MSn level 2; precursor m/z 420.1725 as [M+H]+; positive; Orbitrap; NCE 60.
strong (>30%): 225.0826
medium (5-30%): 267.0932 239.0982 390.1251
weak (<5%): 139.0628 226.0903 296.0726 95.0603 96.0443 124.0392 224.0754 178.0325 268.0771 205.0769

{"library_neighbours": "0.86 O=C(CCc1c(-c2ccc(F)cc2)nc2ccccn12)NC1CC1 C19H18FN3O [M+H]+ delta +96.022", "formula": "C24H22FN3O3", "fragments": "390.1251 C22H17FN3O3+; 267.0932 C16H12FN2O+; 239.0982 C15H12FN2+; 226.0903 C14H11FN2+; 225.0826 C14H10FN2+; 139.0628 C7H9NO2+", "rdbe": "15", "groups": "amide; methoxy; benzene ring; pyridine; imidazole; aryl fluoride", "smiles": "COc1ccc(OC)c(NC(=O)CCc2c(-c3ccc(F)cc3)nc3ccccn23)c1"}
